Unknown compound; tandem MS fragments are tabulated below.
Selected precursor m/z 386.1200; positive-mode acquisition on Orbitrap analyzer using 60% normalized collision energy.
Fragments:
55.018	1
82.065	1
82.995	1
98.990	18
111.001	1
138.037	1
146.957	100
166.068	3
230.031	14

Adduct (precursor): [M+H]+. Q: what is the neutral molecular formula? C16H23N3O4S2. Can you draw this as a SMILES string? CC1(C)C(=O)NCCN1C(=O)C1CCCCN1S(=O)(=O)c1cccs1.
